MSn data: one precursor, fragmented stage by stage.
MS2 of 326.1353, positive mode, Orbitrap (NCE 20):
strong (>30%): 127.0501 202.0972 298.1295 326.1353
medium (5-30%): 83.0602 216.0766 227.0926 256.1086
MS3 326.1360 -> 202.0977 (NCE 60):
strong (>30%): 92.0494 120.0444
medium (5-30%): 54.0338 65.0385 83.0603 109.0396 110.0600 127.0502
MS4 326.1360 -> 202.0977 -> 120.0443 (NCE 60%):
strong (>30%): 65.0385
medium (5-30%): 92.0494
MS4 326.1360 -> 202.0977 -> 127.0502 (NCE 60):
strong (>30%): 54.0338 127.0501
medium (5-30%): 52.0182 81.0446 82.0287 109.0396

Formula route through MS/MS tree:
C15H16N7O2+ -(C4H4N4O)-> C11H12N3O+ -(C4H6N2)-> C7H6NO+
- In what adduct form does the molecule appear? [M+H]+
- State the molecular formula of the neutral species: C15H15N7O2
- Annotation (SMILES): n1(CCC(=O)Nc2ccc(C(=O)c3nccn3C)cc2)cnnn1
